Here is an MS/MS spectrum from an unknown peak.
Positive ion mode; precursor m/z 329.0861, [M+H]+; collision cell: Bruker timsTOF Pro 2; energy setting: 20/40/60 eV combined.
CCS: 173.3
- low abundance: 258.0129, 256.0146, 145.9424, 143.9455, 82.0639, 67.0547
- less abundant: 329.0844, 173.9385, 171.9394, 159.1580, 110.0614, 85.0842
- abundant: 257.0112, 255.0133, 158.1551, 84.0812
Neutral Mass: 328.0786
Precursor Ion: C14H22BrN2O2+
Fragments: 255.0133 C10H12BrN2O+; 171.9394 C5H3BrNO+; 158.1551 C9H20NO+; 110.0614 C6H8NO+; 84.0812 C5H10N+
Diagnostic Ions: 84.0812 = tetrahydropyridinium (piperidine type)
Formula: C14H21BrN2O2
Rdbe: 5
Groups: amide, piperidine, aryl bromide
Smiles: CC(C)COC1CCN(C(=O)c2cc(Br)c[nH]2)CC1
Name: 1-(4-bromo-1H-pyrrole-2-carbonyl)-4-(2-methylpropoxy)piperidine
